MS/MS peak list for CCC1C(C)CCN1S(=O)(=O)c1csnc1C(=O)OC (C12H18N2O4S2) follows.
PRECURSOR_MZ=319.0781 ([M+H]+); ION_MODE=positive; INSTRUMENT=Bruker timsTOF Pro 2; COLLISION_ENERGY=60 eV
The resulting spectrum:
peak_mz = np.array([70.029, 78.986, 83.991, 84.080, 104.947, 141.997, 175.948, 205.959])
RelativeIntensity = np.array([149, 203, 270, 167, 365, 178, 999, 604])
label = ["", "", "C3H2NS+", "C5H10N+", "", "C5H4NO2S+", "C4H2NO3S2+", "C5H4NO4S2+"]
Ion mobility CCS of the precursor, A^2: 161.7
